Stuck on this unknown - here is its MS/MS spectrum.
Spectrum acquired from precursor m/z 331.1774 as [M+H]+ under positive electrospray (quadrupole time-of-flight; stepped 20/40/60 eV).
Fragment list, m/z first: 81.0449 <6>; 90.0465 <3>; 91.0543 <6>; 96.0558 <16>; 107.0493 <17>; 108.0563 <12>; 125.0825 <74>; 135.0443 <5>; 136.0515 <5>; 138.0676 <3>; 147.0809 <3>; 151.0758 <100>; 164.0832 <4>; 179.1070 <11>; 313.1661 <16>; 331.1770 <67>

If [M+H]+ is correct, the neutral compound is 331.1774 - 1.0073 = 330.1701 Da.
37 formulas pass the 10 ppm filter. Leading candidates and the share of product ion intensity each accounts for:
C14H23FN4O4 -0.6 ppm, 100%
C10H22N10OS +0.7 ppm, 100%
C17H22N4O3 +2.8 ppm, 100%
Fragment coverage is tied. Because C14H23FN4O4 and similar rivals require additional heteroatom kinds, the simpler C17H22N4O3 is chosen (+2.8 ppm; RDBE 9).
Taking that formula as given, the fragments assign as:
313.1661 C17H21N4O2+, loss of water (H2O)
179.1070 C11H15O2+, loss of C6H8N4O
151.0758 C9H11O2+, loss of C8H12N4O
125.0825 C5H9N4+, loss of C12H14O3
108.0563 C5H6N3+, loss of C12H17NO3
107.0493 C7H7O+, loss of C10H16N4O2; hydroxybenzyl
96.0558 C4H6N3+, loss of C13H17NO3
These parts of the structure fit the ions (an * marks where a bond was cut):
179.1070 *C(C)Cc1ccc(OC)c(OC)c1
151.0758 *Cc1ccc(OC)c(OC)c1
125.0825 *NCc1nccc(N)n1
108.0563 *Cc1nccc(N)n1
Structure: n1ccc(N)nc1CNC(=O)C(C)Cc1ccc(OC)c(OC)c1 (C17H22N4O3).
